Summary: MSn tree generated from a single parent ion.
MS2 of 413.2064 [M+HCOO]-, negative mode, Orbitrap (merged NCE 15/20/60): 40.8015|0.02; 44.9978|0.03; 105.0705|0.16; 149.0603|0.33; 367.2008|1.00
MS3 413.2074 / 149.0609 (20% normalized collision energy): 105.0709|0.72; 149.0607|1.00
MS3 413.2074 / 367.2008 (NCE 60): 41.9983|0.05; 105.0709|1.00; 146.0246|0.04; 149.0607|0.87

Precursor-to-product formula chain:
C23H29N2O5-, minus C14H20N2O3 gives C9H9O2-
C23H29N2O5-, minus CH2O2 gives C22H27N2O3-
FORMULA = C22H28N2O3
CLASS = Benzoic acids and derivatives
NAME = Methoxyfenozide
SMILES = COc1cccc(C(=O)NN(C(=O)c2cc(C)cc(C)c2)C(C)(C)C)c1C
